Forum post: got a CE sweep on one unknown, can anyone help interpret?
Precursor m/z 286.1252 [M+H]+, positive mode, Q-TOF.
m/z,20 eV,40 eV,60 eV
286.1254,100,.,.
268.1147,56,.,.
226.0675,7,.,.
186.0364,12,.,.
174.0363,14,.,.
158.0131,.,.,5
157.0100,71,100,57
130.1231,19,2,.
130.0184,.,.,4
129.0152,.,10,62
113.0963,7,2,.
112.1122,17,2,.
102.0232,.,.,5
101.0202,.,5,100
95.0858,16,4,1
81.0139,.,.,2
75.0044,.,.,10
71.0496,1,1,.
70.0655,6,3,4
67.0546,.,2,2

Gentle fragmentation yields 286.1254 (C14H18F2NO3+) as the main ion, while stronger fragmentation makes 101.0202 (C5H3F2+) the main ion.
Formula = C14H17F2NO3
Smiles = O=C(c1cc(F)c(O)c(F)c1)N1CCCC1CCCO
